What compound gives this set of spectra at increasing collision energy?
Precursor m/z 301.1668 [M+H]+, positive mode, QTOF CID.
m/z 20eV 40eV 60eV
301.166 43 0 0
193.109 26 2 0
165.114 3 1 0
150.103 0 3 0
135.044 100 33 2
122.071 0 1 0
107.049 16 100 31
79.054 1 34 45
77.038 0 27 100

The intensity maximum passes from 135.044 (C8H7O2+) at low energy to 77.038 (C6H5+) at high energy.
1. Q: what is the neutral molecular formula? C16H20N4O2
2. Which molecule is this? 1-(2-cyclopropylfuran-3-carbonyl)-2-(5-methyl-1H-1,2,4-triazol-3-yl)piperidine
3. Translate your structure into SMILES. Cc1nc(C2CCCCN2C(=O)c2ccoc2C2CC2)n[nH]1
